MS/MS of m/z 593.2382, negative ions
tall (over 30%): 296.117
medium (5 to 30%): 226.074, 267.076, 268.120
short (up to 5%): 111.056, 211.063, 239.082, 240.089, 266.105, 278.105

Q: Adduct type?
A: [2M-H]-
Q: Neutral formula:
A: C15H15N5O2
Q: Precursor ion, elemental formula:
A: C30H29N10O4-
Q: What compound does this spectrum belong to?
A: 6-{[1-(hydroxymethyl)cyclopropyl]amino}-1-phenyl-1H,4H,5H-pyrazolo[3,4-d]pyrimidin-4-one
Q: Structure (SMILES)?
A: O=c1[nH]c(NC2(CO)CC2)nc2c1cnn2-c1ccccc1
Q: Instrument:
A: Bruker timsTOF Pro 2
Q: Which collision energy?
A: 20/40/60 eV combined
Q: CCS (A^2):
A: 247.9
